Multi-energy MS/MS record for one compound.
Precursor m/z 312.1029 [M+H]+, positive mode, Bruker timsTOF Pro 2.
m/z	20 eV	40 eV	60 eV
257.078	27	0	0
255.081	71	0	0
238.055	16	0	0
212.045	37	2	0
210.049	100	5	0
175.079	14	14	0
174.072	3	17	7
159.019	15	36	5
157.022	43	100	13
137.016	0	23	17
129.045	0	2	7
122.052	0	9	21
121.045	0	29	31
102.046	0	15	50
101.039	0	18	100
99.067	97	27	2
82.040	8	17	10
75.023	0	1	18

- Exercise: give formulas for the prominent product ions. 255.081 C11H13ClFN4+, 238.055 C11H10ClFN3+, 157.022 C8H7ClF+, 137.016 C8H6Cl+, 122.052 C8H7F+, 121.045 C8H6F+, 101.039 C8H5+, 99.067 C3H7N4+
- what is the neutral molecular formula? C13H15ClFN5O
- Structure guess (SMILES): CNC(=O)NCc1cn(C(C)c2cccc(Cl)c2F)nn1
